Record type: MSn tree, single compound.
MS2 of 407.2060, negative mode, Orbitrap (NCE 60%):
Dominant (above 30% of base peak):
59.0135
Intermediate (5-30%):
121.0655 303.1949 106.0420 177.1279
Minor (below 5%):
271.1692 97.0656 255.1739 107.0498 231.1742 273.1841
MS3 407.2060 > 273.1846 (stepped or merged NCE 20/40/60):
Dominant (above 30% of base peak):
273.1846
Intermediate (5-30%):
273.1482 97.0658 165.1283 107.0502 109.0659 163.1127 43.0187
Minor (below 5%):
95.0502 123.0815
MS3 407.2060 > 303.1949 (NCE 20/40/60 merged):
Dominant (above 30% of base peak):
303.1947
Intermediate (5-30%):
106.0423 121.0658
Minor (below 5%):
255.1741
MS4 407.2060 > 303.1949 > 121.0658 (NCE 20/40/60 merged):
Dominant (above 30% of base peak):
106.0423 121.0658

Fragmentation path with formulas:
C22H31O7- -(C4H6O5)-> C18H25O2-
C22H31O7- -(C3H4O4)-> C19H27O3- -(C11H18O2)-> C8H9O-
Adduct	[M-H]-
Formula	C22H32O7
Smiles	CC(=O)OC1C(O)C2C(C)C3=CC(=O)OC3(O)CC2C2(C)CCCC(C)(CO)C12
